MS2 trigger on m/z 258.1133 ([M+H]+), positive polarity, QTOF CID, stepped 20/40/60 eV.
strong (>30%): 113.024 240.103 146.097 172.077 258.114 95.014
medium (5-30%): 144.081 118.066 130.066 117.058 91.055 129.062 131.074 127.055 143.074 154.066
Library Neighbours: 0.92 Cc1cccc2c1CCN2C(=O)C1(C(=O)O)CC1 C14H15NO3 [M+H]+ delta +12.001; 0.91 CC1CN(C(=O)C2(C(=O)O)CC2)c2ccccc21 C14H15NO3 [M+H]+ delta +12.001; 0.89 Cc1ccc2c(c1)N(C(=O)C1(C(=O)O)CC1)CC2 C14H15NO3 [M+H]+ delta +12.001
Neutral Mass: 257.1052
Formula: C15H15NO3
Fragments: 240.103 C15H14NO2+; 172.077 C11H10NO+; 146.097 C10H12N+; 113.024 C5H5O3+; 95.014 C5H3O2+
Smiles: O=C(O)C1(C(=O)N2CC3(CC3)c3ccccc32)CC1
